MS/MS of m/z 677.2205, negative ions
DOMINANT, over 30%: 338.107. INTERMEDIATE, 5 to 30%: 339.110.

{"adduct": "[2M-H]-", "formula": "C16H21NO5S", "smiles": "Cc1ccc(S(=O)(=O)N2CC3(CCC3)OCC2C)cc1C(=O)O", "instrument": "Bruker timsTOF Pro 2", "collision_energy": "20 eV", "ccs": "245.6"}
